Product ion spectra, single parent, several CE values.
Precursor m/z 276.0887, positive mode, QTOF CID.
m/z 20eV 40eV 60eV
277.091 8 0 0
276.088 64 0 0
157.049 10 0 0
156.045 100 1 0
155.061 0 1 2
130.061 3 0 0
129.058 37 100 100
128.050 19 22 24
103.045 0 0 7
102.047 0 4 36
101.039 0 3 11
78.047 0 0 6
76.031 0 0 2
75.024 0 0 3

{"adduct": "[M+H]+", "fragments": "129.058 C9H7N+, 128.050 C9H6N+", "formula": "C15H9N5O", "smiles": "c1ccc2c(-c3nc(-c4cnccn4)no3)ccnc2c1"}
